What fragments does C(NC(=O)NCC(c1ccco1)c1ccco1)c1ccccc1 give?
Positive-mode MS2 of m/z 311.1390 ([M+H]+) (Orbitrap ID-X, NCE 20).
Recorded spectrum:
m/z	intensity	Ion
73.0395	3.0	C2H5N2O+
81.0334	2.5	C5H5O+
91.0542	7.2	C7H7+
93.0334	2.7	C6H5O+
108.0806	2.2	C7H10N+
110.0600	19.7	C6H8NO+
133.0647	2.1	C9H9O+
149.0596	10.5	C9H9O2+
151.0866	21.9	C8H11N2O+
161.0597	100.0	C10H9O2+
178.0863	6.0	C10H12NO2+
311.1367	3.2
